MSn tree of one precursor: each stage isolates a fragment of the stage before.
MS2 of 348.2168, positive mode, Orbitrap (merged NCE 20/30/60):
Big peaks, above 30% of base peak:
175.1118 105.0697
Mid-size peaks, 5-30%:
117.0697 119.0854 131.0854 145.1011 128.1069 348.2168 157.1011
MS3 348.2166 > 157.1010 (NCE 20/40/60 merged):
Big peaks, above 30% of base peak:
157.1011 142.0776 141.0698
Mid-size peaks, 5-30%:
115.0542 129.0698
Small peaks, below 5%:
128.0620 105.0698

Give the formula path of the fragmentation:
C20H30NO4+ -(C8H17NO4)-> C12H13+
Adduct: [M+H]+
Formula: C20H29NO4
Smiles: COCC1(O)CCN(C(=O)C2(c3ccc(C)cc3)CCOCC2)CC1
